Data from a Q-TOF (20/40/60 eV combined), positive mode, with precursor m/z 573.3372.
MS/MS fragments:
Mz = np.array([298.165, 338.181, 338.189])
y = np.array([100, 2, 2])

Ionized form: [2M+Na]+. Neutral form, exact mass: 275.1746. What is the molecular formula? C14H21N5O. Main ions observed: 298.165 C14H21N5NaO+.
